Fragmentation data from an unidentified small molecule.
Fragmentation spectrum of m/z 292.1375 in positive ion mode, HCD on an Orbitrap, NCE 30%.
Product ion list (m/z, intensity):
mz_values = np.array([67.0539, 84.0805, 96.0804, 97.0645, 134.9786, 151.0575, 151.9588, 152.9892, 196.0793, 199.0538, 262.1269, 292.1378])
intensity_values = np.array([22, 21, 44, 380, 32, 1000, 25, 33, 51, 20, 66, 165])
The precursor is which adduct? [M+H-H2O]+. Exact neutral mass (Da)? 309.1399. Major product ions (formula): 262.1269 C15H20NOS+, 196.0793 C10H14NOS+, 151.0575 C9H11S+, 134.9786 C6HNOS+. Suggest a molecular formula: C16H23NO3S. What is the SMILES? O=C(NCC1(O)CCOCC1)C1(c2cccs2)CCCC1.
